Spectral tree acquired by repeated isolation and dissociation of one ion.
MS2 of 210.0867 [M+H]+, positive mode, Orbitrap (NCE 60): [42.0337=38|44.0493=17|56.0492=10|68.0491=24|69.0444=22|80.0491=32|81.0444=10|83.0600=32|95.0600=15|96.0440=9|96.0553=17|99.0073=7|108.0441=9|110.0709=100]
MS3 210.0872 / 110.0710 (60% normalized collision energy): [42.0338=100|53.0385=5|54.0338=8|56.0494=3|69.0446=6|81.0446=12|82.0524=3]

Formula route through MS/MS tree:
C9H12N3O3+, minus C4H4O3 gives C5H8N3+
Formula	C9H11N3O3
Smiles	Cn1cc(N2CC(C(=O)O)CC2=O)cn1
